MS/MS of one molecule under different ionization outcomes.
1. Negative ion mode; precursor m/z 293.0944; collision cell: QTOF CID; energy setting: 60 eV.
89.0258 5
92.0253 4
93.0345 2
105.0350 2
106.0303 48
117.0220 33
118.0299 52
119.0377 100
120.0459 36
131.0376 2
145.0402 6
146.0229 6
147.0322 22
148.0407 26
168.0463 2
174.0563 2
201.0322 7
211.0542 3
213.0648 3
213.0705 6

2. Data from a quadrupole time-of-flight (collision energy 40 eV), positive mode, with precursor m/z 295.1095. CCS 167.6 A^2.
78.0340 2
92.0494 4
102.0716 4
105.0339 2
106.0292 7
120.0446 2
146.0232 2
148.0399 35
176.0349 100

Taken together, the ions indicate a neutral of 294.1017 from 293.0944 as [M-H]-; 294.1022 from 295.1095 as [M+H]+.
Deduce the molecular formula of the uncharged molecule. C14H15FN2O4. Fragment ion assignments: from the [M-H]- precursor, 120.0459 C7H6NO-; 119.0377 C7H5NO-; 118.0299 C7H4NO-; 117.0220 C7H3NO-; 106.0303 C6H4NO-. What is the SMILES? O=C1COc2ccc(C(=O)N3CC(F)CC3CO)cc2N1. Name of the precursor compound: 6-[(2S,4S)-4-fluoro-2-(hydroxymethyl)pyrrolidine-1-carbonyl]-3,4-dihydro-2H-1,4-benzoxazin-3-one.
